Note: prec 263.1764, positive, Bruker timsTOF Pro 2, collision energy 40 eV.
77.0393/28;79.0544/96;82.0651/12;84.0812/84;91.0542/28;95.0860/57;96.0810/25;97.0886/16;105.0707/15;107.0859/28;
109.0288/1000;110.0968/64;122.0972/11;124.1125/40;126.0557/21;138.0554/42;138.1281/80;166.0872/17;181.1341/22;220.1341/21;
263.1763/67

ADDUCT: [M+H]+
CANDIDATE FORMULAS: C13H27O3P (-2.5 ppm), C15H22N2O2 (+3.8 ppm), C10H23ClN6 (+7.1 ppm), C12H26N2O2S (-9.1 ppm); 8 CHNOPSFCl formulas within 10 ppm
FORMULA: C15H22N2O2
SMILES: C1CCN(C)C1C1CCCN1C(=O)c1occc1C
